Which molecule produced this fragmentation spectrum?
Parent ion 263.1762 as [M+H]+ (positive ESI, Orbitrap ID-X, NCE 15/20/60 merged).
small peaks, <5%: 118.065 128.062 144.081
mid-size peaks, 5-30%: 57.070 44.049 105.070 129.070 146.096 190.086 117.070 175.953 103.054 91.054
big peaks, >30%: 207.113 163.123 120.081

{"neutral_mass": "262.1681", "precursor_ion": "C15H23N2O2+", "fragments": "207.113 C11H15N2O2+; 163.123 C10H15N2+; 120.081 C8H10N+", "neutral_losses": "C4H8 (butene) to 207.113; C5H8O2 (a Boc group, as isobutene + CO2) to 163.123", "diagnostic_ions": "91.054 = benzyl/tropylium; 57.070 = butyl cation", "formula": "C15H22N2O2", "rdbe": "6", "groups": "secondary amine, carbamate, benzene ring, piperazine", "smiles": "c1ccc(C2CN(C(=O)OC(C)(C)C)CCN2)cc1"}
